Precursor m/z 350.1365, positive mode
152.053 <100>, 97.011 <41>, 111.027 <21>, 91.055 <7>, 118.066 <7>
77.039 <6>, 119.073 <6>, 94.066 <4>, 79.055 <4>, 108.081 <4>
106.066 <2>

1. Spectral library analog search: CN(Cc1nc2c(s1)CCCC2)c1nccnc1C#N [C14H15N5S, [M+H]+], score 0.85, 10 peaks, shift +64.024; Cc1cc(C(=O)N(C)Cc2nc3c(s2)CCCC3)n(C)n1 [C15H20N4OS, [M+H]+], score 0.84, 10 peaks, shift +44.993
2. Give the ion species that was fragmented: [M+H]+
3. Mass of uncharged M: 349.1283
4. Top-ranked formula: C17H23N3OS2
5. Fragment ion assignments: 152.053 C8H10NS+; 111.027 C6H7S+; 97.011 C5H5S+
6. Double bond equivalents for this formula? 8
7. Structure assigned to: N-methyl-2-{methyl[(4,5,6,7-tetrahydro-1,3-benzothiazol-2-yl)methyl]amino}-N-[(thiophen-2-yl)methyl]acetamide
8. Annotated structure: CN(CC(=O)N(C)Cc1cccs1)Cc1nc2c(s1)CCCC2
9. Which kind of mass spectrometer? Bruker timsTOF Pro 2
10. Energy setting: 60 eV
11. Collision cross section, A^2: 182.5
